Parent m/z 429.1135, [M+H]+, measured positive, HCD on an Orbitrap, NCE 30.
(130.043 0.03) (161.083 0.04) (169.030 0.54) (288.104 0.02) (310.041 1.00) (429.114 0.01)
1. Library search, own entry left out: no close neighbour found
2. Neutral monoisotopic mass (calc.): 428.1074
3. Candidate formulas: C17H19F2N4O5P (+0.3 ppm), C18H25Cl2F3N2S (-1.3 ppm), C11H25Cl2F2N6O3P (-2.0 ppm), C21H21ClN4O2S (-2.7 ppm), C20H19F3O7 (-4.8 ppm); 138 CHNOPSFCl formulas within 5 ppm
4. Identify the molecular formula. C21H21ClN4O2S
5. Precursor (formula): C21H22ClN4O2S+
6. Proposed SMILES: c1(Cl)ccc(OCc2nnc(SCC(=O)N3CCc4ccccc43)n2C)cc1C
